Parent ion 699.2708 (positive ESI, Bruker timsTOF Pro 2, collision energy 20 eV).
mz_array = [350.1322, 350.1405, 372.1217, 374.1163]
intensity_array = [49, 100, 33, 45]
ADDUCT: [2M+H]+
NEUTRAL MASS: 349.1306
FORMULA: C16H20ClN5O2
